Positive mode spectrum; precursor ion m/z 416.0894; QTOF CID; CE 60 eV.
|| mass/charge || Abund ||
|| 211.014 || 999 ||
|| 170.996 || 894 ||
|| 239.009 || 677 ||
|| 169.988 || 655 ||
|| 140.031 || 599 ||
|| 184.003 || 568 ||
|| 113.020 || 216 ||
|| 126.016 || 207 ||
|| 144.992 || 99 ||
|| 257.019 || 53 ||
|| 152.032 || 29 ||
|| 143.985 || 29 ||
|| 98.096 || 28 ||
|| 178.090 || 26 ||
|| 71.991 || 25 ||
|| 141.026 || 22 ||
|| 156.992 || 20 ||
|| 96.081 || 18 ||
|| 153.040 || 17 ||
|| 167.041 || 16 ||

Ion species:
[M+H]+
Write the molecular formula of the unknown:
C17H19F2N3O3S2
Label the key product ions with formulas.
239.009 C10H5F2N2OS+
Inferred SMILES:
S(C)(=O)(=O)CC1CCN(C(=O)c2csc(Nc3cc(F)cc(F)c3)n2)CC1
